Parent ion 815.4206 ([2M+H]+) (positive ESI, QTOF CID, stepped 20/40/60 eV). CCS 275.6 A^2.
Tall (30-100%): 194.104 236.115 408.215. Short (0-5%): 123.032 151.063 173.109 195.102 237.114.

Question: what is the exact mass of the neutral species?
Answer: 407.2070
Question: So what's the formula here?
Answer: C21H25N7O2
Question: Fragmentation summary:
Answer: 408.215 C21H26N7O2+; 236.115 C10H14N5O2+; 194.104 C8H12N5O+
Question: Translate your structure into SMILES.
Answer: Cc1nn(-c2ccccc2)c(C)c1C1COCCN1C(=O)c1nc2n(n1)CCCN2
